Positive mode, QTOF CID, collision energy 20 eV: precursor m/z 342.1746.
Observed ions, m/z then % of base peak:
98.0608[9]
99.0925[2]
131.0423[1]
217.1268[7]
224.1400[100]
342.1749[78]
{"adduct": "[M+H]+", "fragments": "224.1400 C11H18N3O2+; 217.1268 C9H15F2N4+; 98.0608 C5H8NO+", "formula": "C15H21F2N5O2", "smiles": "CN1C(=O)CCC1C(=O)N1CCN(Cc2nccn2C(F)F)CC1"}
